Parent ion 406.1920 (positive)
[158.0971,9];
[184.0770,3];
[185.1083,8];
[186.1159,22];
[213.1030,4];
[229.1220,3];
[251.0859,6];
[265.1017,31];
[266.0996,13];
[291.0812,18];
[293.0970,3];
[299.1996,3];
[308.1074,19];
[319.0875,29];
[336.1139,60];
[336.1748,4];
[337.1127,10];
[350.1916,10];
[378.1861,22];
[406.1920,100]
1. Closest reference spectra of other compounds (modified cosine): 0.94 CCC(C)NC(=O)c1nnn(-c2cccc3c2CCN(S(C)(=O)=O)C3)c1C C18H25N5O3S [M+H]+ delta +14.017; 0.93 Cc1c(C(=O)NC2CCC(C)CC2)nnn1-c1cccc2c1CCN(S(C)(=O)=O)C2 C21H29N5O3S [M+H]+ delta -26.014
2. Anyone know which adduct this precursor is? [M+H]+
3. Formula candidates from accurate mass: C17H21F2N9O (+2.5 ppm), C19H27N5O3S (+3.1 ppm), C23H29ClFNO2 (-5.8 ppm), C14H32ClN3O8 (-7.6 ppm); 103 CHNOPSFCl formulas within 10 ppm
4. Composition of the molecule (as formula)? C19H27N5O3S
5. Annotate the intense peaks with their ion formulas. 336.1139 C14H18N5O3S+; 319.0875 C14H15N4O3S+
6. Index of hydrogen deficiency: 9
7. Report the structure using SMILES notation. CCC(CC)NC(=O)c1nnn(-c2cccc3c2CCN(S(C)(=O)=O)C3)c1C
8. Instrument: Bruker timsTOF Pro 2
9. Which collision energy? 20 eV
10. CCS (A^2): 199.3
